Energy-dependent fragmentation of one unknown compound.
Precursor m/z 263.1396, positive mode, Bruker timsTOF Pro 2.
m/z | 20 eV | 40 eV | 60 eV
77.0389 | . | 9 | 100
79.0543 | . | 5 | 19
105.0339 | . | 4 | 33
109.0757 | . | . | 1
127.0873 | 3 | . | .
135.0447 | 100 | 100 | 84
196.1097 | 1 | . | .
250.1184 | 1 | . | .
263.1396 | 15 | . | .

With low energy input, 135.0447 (C8H7O2+) is the prominent product ion; with high energy input, 77.0389 (C6H5+) is.
1. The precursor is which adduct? [M+H]+
2. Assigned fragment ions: 135.0447 C8H7O2+, 105.0339 C7H5O+, 79.0543 C6H7+, 77.0389 C6H5+
3. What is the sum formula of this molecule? C14H18N2O3
4. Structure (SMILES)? C1NCCC1C(=O)N(C)Cc1ccc2c(c1)OCO2
